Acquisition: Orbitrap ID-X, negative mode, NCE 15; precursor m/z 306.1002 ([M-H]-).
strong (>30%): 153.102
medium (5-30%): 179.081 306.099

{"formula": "C15H18ClN3O2", "precursor_ion": "C15H17ClN3O2-", "fragments": "179.081 C9H11N2O2-, 153.102 C8H13N2O-", "class": "N-phenylureas", "smiles": "O=C(NNC(=O)C1C2CCCCC21)Nc1ccc(Cl)cc1"}
